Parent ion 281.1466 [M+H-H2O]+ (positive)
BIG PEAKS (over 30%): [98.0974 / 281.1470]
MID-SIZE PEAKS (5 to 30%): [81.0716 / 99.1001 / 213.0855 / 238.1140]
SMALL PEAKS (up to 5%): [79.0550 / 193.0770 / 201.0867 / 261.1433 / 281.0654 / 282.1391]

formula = C15H20F2N2O2
fragments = 213.0855 C10H11F2N2O+, 98.0974 C6H12N+, 81.0716 C6H9+
smiles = O=C(NCc1ccc(C(F)F)cc1)NCC1CCC(O)C1
name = 1-{[4-(difluoromethyl)phenyl]methyl}-3-[(3-hydroxycyclopentyl)methyl]urea
instrument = Bruker timsTOF Pro 2
collision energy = 20 eV
ccs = 164.1
